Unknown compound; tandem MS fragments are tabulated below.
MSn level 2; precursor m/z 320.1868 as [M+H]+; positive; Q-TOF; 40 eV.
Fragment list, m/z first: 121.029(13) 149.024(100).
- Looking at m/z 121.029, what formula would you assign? C7H5O2+
- Which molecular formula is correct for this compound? C18H25NO4
- Ring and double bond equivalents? 7
- Can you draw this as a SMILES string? O=C(NCC(CO)CC1CCCCC1)c1ccc2c(c1)OCO2
